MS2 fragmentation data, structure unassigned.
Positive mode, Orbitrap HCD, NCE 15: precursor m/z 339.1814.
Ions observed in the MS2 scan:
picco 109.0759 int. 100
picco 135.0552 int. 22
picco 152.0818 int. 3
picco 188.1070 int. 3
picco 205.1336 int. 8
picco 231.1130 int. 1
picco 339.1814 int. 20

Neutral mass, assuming [M+H]+: 339.1814 - 1.0073 = 338.1741 Da.
19 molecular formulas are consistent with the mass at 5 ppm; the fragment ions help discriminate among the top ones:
C19H22N4O2 -0.5 ppm, 100%
C16H23FN4O3 -3.8 ppm, 100%
C12H19FN10O +4.1 ppm, 99%
Rather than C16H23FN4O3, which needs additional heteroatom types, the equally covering C19H22N4O2 is selected (-0.5 ppm, RDBE 11).
MS2 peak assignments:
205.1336 C12H17N2O+, loss of C7H6N2O
188.1070 C12H14NO+, loss of C7H9N3O
152.0818 C7H10N3O+, loss of C12H13NO
135.0552 C7H7N2O+, loss of C12H16N2O
109.0759 C6H9N2+, loss of C13H14N2O2
The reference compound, Cc1cc(N2CC(NC(=O)NCc3ccccn3)CC2=O)ccc1C, has the formula C19H22N4O2.
This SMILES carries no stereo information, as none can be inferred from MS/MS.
